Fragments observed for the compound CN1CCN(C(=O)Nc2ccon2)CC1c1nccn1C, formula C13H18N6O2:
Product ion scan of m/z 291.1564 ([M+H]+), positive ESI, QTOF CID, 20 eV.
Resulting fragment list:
Intense (>30%): 83.0606, 99.0922, 181.1457, 209.1042, 291.1571. Moderate (5-30%): 97.0763, 207.1249. Faint (<5%): 111.0193.
CCS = 161.0
